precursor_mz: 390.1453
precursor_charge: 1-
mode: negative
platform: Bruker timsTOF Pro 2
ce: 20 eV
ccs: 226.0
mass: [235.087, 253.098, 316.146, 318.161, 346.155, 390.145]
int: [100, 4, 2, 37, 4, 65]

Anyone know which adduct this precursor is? [M-H]-
Based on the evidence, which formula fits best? C22H21N3O4
Predicted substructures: carboxylic acid; amide; benzene ring; piperidine
Give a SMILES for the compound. O=C(c1ccc(-c2nnc(-c3ccc(C)cc3)o2)cc1)N1CCCCC1C(=O)O
Compound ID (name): (2R)-1-{4-[5-(4-methylphenyl)-1,3,4-oxadiazol-2-yl]benzoyl}piperidine-2-carboxylic acid
